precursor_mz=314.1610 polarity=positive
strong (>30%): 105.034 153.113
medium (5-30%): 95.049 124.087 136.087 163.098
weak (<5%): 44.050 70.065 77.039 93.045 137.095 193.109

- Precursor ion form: [M+H]+
- Which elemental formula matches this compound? C16H19N5O2
- Which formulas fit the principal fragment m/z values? 163.098 C8H11N4+; 153.113 C7H13N4+; 136.087 C7H10N3+; 124.087 C6H10N3+; 105.034 C7H5O+
- Functional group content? amide, benzene ring, pyrimidine
- Candidate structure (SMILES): CN(C)c1ccnc(CNC(=O)CNC(=O)c2ccccc2)n1
- Instrument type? Orbitrap ID-X
- Which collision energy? 60% (normalized)
